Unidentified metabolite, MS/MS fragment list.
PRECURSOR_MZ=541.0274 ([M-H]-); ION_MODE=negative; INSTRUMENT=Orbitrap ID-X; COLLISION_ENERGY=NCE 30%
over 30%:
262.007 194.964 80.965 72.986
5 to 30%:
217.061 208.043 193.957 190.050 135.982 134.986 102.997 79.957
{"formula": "C18H18N6O8S3", "smiles": "O=C(O)C1=C(CSc2nnnn2CS(=O)(=O)O)CSC2C(NC(=O)C(O)c3ccccc3)C(=O)N12", "name": "Cefonicid"}
